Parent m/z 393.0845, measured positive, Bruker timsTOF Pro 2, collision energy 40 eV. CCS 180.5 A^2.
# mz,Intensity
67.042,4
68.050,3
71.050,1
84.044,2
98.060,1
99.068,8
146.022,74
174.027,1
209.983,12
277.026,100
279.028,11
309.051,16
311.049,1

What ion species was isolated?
[M+H]+
Empirical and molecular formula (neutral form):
C14H15F3N4O4S
Best-matching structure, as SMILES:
COC1CC(c2nc(C)no2)N(S(=O)(=O)c2ccc(C(F)(F)F)nc2)C1
